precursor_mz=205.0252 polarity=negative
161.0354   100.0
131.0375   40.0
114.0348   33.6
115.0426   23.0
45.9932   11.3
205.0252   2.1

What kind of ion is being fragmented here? [M-H]-. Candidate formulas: C7H8F2N2OS (-0.3 ppm), C9H6N2O4 (-1.4 ppm), C5H10F3O3P (+2.5 ppm); 5 CHNOPSFCl formulas within 5 ppm. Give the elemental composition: C9H6N2O4. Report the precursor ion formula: C9H5N2O4-. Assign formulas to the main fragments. 161.0354 C8H5N2O2-, 131.0375 C8H5NO-, 115.0426 C8H5N-, 114.0348 C8H4N-, 45.9932 NO2-. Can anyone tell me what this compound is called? 7-Nitroindole-2-carboxylic acid. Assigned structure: O=C(O)c1cc2cccc([N+](=O)[O-])c2[nH]1. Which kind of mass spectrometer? Orbitrap ID-X, MSn scans merged into one pseudo-MS2. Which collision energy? merged NCE 15/20/40/60.
